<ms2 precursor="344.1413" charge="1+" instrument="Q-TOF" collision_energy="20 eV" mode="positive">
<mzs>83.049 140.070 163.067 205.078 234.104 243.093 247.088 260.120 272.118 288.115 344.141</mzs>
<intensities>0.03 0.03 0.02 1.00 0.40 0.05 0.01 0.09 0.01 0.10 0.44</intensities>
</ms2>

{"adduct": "[M+H]+", "formula": "C18H18FN3O3", "groups": "amide; benzene ring; aryl fluoride; alkyne", "smiles": "C#CCOC(C)C(=O)N1CC(C)(c2nnc(-c3ccccc3F)o2)C1", "name": "1-{3-[5-(2-fluorophenyl)-1,3,4-oxadiazol-2-yl]-3-methylazetidin-1-yl}-2-(prop-2-yn-1-yloxy)propan-1-one"}
